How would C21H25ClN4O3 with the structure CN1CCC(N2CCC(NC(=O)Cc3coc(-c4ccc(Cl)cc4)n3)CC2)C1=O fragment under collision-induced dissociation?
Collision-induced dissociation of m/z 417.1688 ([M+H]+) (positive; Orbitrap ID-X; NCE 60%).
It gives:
Mass	Intensity	Ion
137.0149	0.14
127.0862	1.00	C6H11N2O+
110.0961	0.63	C7H12N+
99.0913	0.73	C5H11N2+
83.0725	0.13	C5H9N+
70.0648	0.22	C4H8N+
58.0649	0.54	C3H8N+
44.0493	0.23	C2H6N+
